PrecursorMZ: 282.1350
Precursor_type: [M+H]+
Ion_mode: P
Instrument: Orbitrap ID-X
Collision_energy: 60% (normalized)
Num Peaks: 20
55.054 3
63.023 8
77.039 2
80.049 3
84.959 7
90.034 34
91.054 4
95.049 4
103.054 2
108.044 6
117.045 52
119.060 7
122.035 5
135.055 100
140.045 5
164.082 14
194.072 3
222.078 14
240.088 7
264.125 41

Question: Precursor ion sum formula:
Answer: C15H16N5O+
Question: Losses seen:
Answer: H2O (water) to 264.125
Question: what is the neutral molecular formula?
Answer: C15H15N5O
Question: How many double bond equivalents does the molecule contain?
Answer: 11
Question: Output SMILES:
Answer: C1CCc2cc(NC(=O)c3ccc(C#N)c(C)n3)nn2C1
